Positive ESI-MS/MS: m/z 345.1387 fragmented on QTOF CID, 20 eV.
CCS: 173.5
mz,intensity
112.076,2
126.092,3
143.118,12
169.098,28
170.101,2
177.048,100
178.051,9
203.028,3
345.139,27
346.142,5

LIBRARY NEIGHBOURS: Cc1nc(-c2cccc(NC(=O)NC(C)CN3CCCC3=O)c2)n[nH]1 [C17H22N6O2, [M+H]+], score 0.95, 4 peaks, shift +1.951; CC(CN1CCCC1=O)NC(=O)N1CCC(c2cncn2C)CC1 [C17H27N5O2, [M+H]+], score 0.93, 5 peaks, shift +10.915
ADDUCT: [M+H]+
CANDIDATE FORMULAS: C17H20N4O2S (+2.1 ppm), C13H25FO7S (+2.7 ppm), C22H17FN2O (-3.1 ppm), C11H20ClF3N6O (-7.3 ppm); 74 CHNOPSFCl formulas within 10 ppm
FORMULA: C17H20N4O2S
FRAGMENTS: 177.048 C9H9N2S+, 169.098 C8H13N2O2+, 143.118 C7H15N2O+
GROUPS: lactam; urea; benzene ring
SMILES: CN1CC(CCNC(=O)Nc2csnc2-c2ccccc2)CC1=O
